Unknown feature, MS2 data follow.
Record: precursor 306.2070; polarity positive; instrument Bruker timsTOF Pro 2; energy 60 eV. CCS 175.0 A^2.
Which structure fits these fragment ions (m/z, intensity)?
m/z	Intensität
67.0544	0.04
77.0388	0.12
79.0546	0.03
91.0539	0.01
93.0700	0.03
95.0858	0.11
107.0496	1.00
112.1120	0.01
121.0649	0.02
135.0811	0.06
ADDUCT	[M+H]+
FORMULA	C18H27NO3
NAME	3-(4-ethoxyphenyl)-N-[(3-hydroxycyclohexyl)methyl]propanamide
SMILES	c1(CCC(=O)NCC2CCCC(O)C2)ccc(OCC)cc1
